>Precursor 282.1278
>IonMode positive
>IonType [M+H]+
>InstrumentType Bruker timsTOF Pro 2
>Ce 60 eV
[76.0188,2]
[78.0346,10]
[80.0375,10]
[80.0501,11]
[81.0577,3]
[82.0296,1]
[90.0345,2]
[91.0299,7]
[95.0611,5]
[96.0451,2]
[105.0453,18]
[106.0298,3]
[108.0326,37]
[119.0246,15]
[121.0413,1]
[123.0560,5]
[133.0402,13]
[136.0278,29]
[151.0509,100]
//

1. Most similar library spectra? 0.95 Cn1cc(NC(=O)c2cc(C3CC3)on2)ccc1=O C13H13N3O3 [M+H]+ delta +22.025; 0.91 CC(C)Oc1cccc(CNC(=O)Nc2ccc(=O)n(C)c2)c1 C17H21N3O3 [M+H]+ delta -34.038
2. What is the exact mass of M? 281.1198
3. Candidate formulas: C13H19N3O2S (+2.6 ppm), C11H24NO3PS (-3.3 ppm), C18H16FNO (-3.8 ppm), C10H17F2N3O4 (+6.4 ppm); 20 CHNOPSFCl formulas within 10 ppm
4. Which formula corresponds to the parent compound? C13H19N3O2S
5. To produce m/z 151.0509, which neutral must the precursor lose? C6H13NS
6. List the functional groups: urea, thioether, pyridine
7. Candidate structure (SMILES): Cn1cc(NC(=O)N2CCSC(C)(C)C2)ccc1=O
